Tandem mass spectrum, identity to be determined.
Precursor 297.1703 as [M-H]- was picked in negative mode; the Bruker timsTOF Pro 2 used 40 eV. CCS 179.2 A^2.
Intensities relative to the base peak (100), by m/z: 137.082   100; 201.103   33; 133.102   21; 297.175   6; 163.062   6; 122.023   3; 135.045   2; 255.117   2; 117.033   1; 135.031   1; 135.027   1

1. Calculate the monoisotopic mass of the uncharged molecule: 298.1794
2. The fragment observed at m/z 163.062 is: C7H7N4O-
3. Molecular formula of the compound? C17H22N4O
4. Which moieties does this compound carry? amide; benzene ring
5. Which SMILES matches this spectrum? CCCC(C(=O)Nc1nnc2n1CCCC2)c1ccccc1
